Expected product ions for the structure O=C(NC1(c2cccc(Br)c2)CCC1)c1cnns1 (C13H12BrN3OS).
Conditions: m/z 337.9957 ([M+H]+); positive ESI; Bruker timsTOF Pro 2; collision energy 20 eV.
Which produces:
#ProductMz,Abundance
87.0018,1.00
337.9962,0.69
130.0073,0.58
208.9967,0.25
130.0783,0.16
129.0700,0.05
180.9647,0.02
